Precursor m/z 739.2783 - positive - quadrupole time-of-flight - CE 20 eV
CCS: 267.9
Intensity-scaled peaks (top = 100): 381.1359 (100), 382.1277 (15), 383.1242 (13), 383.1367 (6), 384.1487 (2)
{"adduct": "[2M+Na]+", "formula": "C20H23ClN2O2"}
